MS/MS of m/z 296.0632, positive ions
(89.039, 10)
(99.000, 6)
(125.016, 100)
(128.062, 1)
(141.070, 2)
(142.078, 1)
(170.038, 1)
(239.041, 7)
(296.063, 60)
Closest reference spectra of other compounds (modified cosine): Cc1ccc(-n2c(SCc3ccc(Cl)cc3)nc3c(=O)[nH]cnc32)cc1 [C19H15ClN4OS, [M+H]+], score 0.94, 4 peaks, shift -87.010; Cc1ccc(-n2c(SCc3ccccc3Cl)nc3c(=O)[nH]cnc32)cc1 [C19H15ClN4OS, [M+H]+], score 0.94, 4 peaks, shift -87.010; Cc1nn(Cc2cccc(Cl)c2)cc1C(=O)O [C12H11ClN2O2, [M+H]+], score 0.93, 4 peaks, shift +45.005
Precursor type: [M+H]+
Neutral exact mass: 295.0546
Determine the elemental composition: C13H14ClN3OS
Major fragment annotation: 125.016 C7H6Cl+, 99.000 C3H3N2S+, 89.039 C7H5+
Diagnostic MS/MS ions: 125.016 = chlorobenzyl
Structure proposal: CCc1nnsc1C(=O)N(C)Cc1ccc(Cl)cc1
Instrument: Bruker timsTOF Pro 2
Energy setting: stepped 20/40/60 eV
